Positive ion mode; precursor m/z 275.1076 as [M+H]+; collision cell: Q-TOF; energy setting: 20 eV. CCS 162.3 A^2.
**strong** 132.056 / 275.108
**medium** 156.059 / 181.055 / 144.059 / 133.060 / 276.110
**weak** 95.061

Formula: C12H14N6S
Candidate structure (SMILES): CCc1nsc(N(C)Cc2nnc3ccccn23)n1
Name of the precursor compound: 3-ethyl-N-methyl-N-({[1,2,4]triazolo[4,3-a]pyridin-3-yl}methyl)-1,2,4-thiadiazol-5-amine
